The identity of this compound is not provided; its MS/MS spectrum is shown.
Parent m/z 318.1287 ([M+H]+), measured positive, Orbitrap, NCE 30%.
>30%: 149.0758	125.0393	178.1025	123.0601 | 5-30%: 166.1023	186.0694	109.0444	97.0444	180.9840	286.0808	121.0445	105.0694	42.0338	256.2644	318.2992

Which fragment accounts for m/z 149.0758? C10H10F+. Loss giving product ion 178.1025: C7H5FO2. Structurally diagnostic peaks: 109.0444 = fluorobenzyl. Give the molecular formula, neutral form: C18H17F2NO2. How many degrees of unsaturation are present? 10. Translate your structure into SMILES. O=C(COc1ccc(F)cc1)NCC1(c2ccc(F)cc2)CC1.
